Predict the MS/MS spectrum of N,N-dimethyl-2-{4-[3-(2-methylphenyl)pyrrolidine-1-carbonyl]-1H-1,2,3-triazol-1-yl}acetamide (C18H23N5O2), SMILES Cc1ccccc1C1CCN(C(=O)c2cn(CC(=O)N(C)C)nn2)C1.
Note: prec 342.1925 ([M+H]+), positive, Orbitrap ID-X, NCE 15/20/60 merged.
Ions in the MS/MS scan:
abundant: 153.0656 58.0649. less abundant: 342.1923 162.1276 86.0597 44.0494. low abundance: 82.0284 43.0177.
